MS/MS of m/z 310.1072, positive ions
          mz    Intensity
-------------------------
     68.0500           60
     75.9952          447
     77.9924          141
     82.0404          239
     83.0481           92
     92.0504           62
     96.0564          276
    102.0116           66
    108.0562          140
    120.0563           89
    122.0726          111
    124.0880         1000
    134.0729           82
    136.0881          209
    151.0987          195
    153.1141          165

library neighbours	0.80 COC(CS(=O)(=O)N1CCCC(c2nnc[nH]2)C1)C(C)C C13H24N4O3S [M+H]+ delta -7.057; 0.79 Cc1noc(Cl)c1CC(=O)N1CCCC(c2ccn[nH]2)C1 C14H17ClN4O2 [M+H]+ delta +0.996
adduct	[M+H]+
candidate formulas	C10H16F5NO4 (-0.1 ppm), C13H16ClN5O2 (+2.2 ppm), C11H21ClN3O3P (-3.2 ppm), C14H11N7O2 (+8.1 ppm); 47 CHNOPSFCl formulas within 10 ppm
formula	C13H16ClN5O2
fragments	153.1141 C7H13N4+, 151.0987 C7H11N4+, 124.0880 C6H10N3+, 108.0562 C5H6N3+, 96.0564 C4H6N3+, 83.0481 C5H7O+, 82.0404 C3H4N3+, 75.9952 C2H3ClN+
smiles	Cc1noc(Cl)c1CC(=O)N1CCCC(c2nnc[nH]2)C1
instrument	Bruker timsTOF Pro 2
collision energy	60 eV
ccs	165.0
